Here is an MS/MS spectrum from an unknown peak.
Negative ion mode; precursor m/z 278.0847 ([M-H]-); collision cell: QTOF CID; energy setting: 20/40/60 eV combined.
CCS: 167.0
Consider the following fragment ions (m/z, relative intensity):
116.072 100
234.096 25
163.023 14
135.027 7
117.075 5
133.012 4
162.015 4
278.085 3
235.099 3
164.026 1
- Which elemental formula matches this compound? C14H17NO3S
- Resolved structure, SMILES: CCCN(CC(=O)O)C(=O)C1CSc2ccccc21
